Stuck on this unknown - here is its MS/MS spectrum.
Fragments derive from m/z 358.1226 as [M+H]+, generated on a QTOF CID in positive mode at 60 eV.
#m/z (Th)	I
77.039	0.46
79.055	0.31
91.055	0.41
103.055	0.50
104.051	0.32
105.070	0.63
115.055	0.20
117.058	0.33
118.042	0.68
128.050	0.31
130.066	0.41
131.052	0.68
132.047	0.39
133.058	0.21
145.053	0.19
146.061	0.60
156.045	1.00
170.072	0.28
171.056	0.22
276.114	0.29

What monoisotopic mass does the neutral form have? 357.1147
Q: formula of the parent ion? C18H20N3O3S+
Which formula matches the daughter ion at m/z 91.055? C7H7+
Which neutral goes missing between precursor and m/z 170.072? C8H12O3S
Predicted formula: C18H19N3O3S
Double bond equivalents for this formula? 11
Top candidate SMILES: COc1ccccc1-c1cc(NS(=O)(=O)c2ccc(C)cc2C)[nH]n1
